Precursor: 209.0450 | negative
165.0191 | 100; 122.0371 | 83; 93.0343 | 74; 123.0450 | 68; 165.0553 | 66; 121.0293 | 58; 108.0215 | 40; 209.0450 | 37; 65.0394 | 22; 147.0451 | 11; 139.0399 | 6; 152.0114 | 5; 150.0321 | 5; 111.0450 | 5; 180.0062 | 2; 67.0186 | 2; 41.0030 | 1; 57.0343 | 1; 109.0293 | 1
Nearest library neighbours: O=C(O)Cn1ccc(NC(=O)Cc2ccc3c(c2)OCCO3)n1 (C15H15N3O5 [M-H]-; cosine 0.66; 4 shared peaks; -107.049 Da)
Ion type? [M-H]-
Give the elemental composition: C10H10O5
Exercise: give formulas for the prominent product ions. 165.0191 C8H5O4-; 122.0371 C7H6O2-; 93.0343 C6H5O-
Predicted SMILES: CC1OC(=O)c2c(O)ccc(O)c2C1O
Taxa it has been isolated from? Paraconiothyrium sporulosum
Which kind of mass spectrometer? Orbitrap ID-X
CE: stepped or merged NCE 20/30/60
